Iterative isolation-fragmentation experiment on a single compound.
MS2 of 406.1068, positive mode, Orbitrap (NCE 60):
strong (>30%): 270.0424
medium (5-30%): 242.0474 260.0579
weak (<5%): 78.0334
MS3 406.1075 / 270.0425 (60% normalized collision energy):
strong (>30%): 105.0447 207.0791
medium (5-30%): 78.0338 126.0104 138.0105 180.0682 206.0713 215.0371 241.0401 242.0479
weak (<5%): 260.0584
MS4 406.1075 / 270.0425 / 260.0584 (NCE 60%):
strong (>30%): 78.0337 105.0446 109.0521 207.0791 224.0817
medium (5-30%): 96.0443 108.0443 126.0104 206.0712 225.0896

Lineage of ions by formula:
C21H17ClN5O2+, minus C7H8N2O gives C14H9ClN3O+
adduct	[M+H]+
formula	C21H16ClN5O2
smiles	n1c(Nc2ccc(Cl)cc2)[nH]c2cc(C(=O)c3ccnc(C(=O)NC)c3)ccc12
name	4-{2-[(4-CHLOROPHENYL)AMINO]-1H-1,3-BENZODIAZOLE-5-CARBONYL}-N-METHYLPYRIDINE-2-CARBOXAMIDE
